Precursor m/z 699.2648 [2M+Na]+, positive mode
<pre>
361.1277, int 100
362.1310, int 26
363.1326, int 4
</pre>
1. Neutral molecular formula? C18H18N4O3
2. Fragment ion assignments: 361.1277 C18H18N4NaO3+
3. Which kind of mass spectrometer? Bruker timsTOF Pro 2
4. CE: stepped 20/40/60 eV
5. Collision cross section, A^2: 265.1
